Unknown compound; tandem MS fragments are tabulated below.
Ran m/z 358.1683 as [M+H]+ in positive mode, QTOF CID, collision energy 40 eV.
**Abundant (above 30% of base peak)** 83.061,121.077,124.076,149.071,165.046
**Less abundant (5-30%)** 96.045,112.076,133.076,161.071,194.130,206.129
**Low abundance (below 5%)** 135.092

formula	C18H20FN5O2
smiles	CCN1C(=O)CC(CNc2nc3cc(F)ccc3o2)C1c1nccn1C
